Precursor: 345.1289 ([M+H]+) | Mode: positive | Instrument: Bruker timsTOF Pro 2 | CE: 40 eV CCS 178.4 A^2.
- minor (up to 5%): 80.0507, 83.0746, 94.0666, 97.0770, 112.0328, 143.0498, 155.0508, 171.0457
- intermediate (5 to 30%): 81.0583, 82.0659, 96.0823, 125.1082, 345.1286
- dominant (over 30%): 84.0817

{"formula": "C15H21FN2O4S", "smiles": "c1(F)cc(OC)c(OC)cc1S(=O)(=O)N1CCN2CCCC2C1"}
